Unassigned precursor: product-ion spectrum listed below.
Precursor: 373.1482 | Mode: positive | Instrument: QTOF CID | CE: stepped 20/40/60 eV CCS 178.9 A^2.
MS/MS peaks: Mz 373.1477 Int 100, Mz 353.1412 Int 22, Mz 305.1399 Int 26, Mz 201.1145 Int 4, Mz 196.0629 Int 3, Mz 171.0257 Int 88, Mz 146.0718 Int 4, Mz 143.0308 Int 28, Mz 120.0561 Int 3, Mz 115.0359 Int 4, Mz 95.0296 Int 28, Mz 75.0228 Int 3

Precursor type [M+H]+; M(neutral) = 373.1482 - 1.0073 = 372.1409 Da.
100 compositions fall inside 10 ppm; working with C19H18F2N4O2 (+3.1 ppm; RDBE 12).
Main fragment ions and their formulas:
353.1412 C19H18FN4O2+, loss of hydrogen fluoride (FH)
305.1399 C18H17N4O+, loss of CH2F2O
171.0257 C8H5F2O2+, loss of C11H14N4
146.0718 C8H8N3+, loss of C11H11F2NO2
143.0308 C7H5F2O+, loss of C12H14N4O
120.0561 C6H6N3+, loss of C13H13F2NO2
115.0359 C6H5F2+, loss of C13H14N4O2
95.0296 C6H4F+, loss of C13H15FN4O2
75.0228 C6H3+, loss of C13H16F2N4O2
Bond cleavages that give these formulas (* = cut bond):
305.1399 *c1cccc(C(=O)N2CCC(c3nnc4ccccn34)CC2)c1
171.0257 *C(=O)c1cccc(OC(F)F)c1
143.0308 *c1cccc(OC(F)F)c1
120.0561 *c1nnc2ccccn12
ID: c1ccn2c(C3CCN(C(=O)c4cccc(OC(F)F)c4)CC3)nnc2c1  FORMULA: C19H18F2N4O2
